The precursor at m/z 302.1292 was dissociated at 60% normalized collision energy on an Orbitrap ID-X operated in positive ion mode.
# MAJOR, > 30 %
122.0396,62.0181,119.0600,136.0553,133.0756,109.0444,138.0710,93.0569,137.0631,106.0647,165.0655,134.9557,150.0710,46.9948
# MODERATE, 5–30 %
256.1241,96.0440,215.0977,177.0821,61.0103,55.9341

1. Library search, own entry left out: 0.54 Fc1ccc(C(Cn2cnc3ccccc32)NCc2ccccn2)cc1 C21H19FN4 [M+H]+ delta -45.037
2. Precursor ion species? [M+H]+
3. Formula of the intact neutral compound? C16H16FN3O2
4. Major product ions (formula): 136.0553 C8H7FN+; 133.0756 C8H9N2+; 122.0396 C7H5FN+; 119.0600 C7H7N2+; 109.0444 C7H6F+
5. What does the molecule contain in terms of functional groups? carboxylic acid, aniline nitrogen, benzene ring, pyridine, piperazine, aryl fluoride
6. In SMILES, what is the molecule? O=C(O)c1cccc(N2CCN(c3ccc(F)cc3)CC2)n1
